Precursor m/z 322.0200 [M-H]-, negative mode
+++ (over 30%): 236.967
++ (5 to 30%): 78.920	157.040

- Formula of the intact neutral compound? C13H14BrN3O2
- Diagnostic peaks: 78.920 = bromide
- Structure, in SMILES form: CC(C)NC(=O)Cc1nc2cc(Br)ccc2c(=O)[nH]1
- Instrument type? Bruker timsTOF Pro 2
- Which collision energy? 40 eV
- CCS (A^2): 166.3
